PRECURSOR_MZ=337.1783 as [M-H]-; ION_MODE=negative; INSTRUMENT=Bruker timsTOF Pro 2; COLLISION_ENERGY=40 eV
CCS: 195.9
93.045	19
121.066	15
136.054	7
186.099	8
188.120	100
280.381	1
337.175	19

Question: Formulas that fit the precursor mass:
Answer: C18H22N6O (+0.2 ppm), C14H27FN2O6 (+0.8 ppm), C14H30N2O5S (-5.8 ppm), C13H28FN4O3P (-8.1 ppm); 35 CHNOPSFCl formulas within 10 ppm
Question: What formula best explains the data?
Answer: C18H22N6O
Question: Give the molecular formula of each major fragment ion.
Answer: 188.120 C11H14N3-; 121.066 C8H9O-; 93.045 C5H5N2-
Question: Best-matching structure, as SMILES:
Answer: Cc1nnccc1C(=O)N1CC(c2nc(C3CC3)n[nH]2)C(C2CC2)C1
